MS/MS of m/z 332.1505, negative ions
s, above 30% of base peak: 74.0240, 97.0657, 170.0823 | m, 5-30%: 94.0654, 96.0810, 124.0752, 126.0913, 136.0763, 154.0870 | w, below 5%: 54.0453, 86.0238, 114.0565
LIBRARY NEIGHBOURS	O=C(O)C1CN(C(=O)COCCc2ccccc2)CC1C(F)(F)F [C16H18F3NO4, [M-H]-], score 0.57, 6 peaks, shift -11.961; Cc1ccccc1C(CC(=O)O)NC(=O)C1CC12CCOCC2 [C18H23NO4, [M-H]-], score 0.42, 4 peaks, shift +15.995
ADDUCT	[M-H]-
CANDIDATE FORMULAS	C14H19F4N5 (+0.4 ppm), C18H23NO5 (+0.5 ppm), C12H24N5O4P (+3.6 ppm), C11H20FN7O4 (+5.1 ppm), C16H28FNOS2 (-5.6 ppm); 39 CHNOPSFCl formulas within 10 ppm
FORMULA	C18H23NO5
RDBE	8
SMILES	C(Cc1ccccc1)OCC(=O)N1CC2COCCC2(C(=O)O)C1
INSTRUMENT	Bruker timsTOF Pro 2
COLLISION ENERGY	60 eV
CCS	204.9
